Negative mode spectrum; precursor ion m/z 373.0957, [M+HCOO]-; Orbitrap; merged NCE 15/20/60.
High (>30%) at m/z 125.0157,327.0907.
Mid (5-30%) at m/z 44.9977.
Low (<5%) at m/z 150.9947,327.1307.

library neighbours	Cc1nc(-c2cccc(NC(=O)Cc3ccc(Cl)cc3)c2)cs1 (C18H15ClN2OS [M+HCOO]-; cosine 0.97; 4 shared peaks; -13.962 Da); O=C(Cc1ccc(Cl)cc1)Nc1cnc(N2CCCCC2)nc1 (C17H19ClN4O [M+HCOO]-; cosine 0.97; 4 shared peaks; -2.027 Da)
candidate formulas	C10H21ClN4O4S (+0.9 ppm), C9H13FN10OS (-1.1 ppm), C18H17ClN2O2 (-1.1 ppm); 31 CHNOPSFCl formulas within 5 ppm
formula	C18H17ClN2O2
fragments	327.0907 C18H16ClN2O2-, 125.0157 C7H6Cl-
smiles	CC(=O)N1CCc2ccc(NC(=O)Cc3ccc(Cl)cc3)cc21
